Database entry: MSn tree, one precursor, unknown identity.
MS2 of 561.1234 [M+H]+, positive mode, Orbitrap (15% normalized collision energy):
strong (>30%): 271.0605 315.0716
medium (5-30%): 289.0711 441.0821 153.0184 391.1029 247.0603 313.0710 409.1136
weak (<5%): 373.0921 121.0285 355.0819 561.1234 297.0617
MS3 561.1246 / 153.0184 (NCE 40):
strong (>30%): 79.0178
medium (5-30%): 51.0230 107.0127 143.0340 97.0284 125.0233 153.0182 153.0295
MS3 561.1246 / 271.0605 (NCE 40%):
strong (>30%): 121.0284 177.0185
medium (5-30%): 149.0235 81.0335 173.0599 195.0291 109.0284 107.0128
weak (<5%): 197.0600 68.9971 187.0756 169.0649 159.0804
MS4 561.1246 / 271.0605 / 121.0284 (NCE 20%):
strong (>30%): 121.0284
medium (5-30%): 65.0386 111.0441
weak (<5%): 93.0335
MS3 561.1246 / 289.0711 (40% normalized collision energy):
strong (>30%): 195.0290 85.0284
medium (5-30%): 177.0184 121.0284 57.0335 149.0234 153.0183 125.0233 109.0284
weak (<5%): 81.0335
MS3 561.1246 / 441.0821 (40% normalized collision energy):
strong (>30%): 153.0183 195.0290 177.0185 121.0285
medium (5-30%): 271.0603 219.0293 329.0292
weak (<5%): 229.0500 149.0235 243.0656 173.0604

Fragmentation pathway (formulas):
C26H25O14+, minus C19H20O10 gives C7H5O4+
C26H25O14+, minus C11H14O9 gives C15H11O5+, minus C8H6O3 gives C7H5O2+
C26H25O14+, minus C11H12O8 gives C15H13O6+
C26H25O14+, minus C4H8O4 gives C22H17O10+
FORMULA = C26H24O14
SMILES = O=C(OC1C(c2c(O)cc(O)c(C(=O)c3ccc(O)cc3)c2O)OC(CO)C(O)C1O)c1cc(O)c(O)c(O)c1
